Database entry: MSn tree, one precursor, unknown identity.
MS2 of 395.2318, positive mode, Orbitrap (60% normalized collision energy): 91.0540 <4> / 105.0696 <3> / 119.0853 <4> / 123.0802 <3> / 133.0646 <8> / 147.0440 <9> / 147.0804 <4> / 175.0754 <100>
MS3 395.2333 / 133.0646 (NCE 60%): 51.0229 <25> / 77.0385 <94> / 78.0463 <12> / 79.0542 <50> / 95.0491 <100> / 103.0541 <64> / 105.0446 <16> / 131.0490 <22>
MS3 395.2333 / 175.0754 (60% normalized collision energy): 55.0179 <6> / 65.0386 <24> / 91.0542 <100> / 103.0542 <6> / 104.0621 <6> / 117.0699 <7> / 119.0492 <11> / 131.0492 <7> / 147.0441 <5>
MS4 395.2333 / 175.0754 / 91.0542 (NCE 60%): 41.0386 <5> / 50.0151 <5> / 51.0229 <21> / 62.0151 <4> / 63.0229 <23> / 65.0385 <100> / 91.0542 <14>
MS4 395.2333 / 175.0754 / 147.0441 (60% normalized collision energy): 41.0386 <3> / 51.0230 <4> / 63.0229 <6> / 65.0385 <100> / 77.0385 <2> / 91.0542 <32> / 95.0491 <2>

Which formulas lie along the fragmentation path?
C24H31N2O3+, minus C15H22N2O2 gives C9H9O+
C24H31N2O3+, minus C13H20N2O gives C11H11O2+, minus C4H4O2 gives C7H7+
C24H31N2O3+, minus C13H20N2O gives C11H11O2+, minus C2H4 gives C9H7O2+
adduct	[M+H]+
formula	C24H30N2O3
class	Benzopyrans / 1-benzopyrans
name	chromafenozide
smiles	c1cc(C(=O)NN(C(=O)c2cc(C)cc(C)c2)C(C)(C)C)c(C)c2c1OCCC2
